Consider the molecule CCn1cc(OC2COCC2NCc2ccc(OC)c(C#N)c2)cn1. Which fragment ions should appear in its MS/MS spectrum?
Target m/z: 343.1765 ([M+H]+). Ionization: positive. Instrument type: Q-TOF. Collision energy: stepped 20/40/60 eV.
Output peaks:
high	146.061 [C9H8NO+]
mid	343.177 [C18H23N4O3+] / 119.050 [C8H7O+] / 91.055 [C7H7+]
low	118.065 [C8H8N+] / 117.058 [C8H7N+] / 77.039 [C6H5+]
Ion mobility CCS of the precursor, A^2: 182.6
